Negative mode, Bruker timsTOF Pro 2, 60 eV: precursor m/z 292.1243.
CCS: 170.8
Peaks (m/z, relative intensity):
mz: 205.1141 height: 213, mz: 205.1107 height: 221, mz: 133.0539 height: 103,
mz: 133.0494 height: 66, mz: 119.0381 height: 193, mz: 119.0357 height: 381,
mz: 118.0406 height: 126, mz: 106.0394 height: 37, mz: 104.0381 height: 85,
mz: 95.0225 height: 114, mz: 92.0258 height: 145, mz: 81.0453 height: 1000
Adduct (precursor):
[M-H]-
State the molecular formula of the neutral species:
C13H19N5OS
Annotated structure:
CCc1nsc(NC2CCCOC2c2cnn(C)c2)n1
